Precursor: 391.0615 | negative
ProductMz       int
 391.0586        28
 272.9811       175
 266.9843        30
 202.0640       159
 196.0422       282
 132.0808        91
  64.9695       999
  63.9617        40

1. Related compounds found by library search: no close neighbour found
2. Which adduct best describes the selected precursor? [M-H]-
3. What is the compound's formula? C18H20N2O2S3
4. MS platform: Orbitrap ID-X
5. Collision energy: NCE 30
